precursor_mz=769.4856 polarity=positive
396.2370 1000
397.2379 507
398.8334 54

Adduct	[2M+Na]+
Formula	C20H31N5O2
Precursor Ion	C40H62N10NaO4+
Instrument	Bruker timsTOF Pro 2
Collision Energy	40 eV
Ccs	223.4
